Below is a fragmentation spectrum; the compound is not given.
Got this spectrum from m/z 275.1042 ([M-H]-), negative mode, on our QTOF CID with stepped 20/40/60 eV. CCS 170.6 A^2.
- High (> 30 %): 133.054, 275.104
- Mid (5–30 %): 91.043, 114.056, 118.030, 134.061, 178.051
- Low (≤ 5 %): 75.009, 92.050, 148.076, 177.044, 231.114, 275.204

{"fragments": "178.051 C9H8NO3-; 133.054 C8H7NO-; 118.030 C7H4NO-", "formula": "C14H16N2O4", "rdbe": "8", "groups": "ester, amide, benzene ring", "smiles": "CC(=O)Nc1ccc(C(=O)OCC(=O)NC2CC2)cc1"}
